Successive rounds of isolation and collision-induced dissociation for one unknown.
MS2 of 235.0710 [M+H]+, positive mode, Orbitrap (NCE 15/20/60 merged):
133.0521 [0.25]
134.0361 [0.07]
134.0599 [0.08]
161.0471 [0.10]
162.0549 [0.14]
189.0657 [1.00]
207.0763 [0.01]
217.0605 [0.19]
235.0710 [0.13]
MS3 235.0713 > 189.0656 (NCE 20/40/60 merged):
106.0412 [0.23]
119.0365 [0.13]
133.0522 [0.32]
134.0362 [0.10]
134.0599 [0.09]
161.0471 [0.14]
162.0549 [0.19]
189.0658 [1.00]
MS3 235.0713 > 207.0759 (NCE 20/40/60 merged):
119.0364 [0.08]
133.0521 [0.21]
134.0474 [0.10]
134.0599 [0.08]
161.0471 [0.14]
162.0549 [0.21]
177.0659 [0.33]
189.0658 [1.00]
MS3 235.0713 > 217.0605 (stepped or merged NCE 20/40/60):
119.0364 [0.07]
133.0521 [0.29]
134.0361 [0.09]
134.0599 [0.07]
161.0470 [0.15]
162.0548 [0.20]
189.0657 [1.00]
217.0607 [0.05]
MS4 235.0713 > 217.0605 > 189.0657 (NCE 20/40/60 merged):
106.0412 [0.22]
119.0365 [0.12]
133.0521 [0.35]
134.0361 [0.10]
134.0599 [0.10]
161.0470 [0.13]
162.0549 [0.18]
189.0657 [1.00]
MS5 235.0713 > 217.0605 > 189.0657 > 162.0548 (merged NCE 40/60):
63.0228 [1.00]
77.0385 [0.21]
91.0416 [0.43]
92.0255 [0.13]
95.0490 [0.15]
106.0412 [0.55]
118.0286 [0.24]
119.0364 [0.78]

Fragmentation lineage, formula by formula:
C11H11N2O4+ -(CH2O2)-> C10H9N2O2+
C11H11N2O4+ -(CO)-> C10H11N2O3+
C11H11N2O4+ -(H2O)-> C11H9N2O3+ -(CO)-> C10H9N2O2+ -(CHN)-> C9H8NO2+
formula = C11H10N2O4
smiles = COc1ccc2cnn(CC(=O)O)c(=O)c2c1
